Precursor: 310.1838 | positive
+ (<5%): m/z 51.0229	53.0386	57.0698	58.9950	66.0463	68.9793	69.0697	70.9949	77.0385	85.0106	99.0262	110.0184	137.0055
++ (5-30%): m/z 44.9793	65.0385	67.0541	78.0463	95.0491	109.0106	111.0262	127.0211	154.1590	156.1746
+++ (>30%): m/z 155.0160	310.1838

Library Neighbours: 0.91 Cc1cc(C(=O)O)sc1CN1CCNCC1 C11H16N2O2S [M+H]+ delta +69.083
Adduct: [M+H]+
Neutral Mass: 309.1763
Formula: C17H27NO2S
Precursor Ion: C17H28NO2S+
Fragments: 156.1746 C10H22N+; 155.0160 C7H7O2S+; 127.0211 C6H7OS+; 67.0541 C5H7+; 65.0385 C5H5+
Smiles: Cc1sc(C(=O)O)cc1CN1CCCC(C(C)(C)C)CC1
Instrument: Orbitrap ID-X, MSn scans merged into one pseudo-MS2
Collision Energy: merged NCE 20/30/40/60
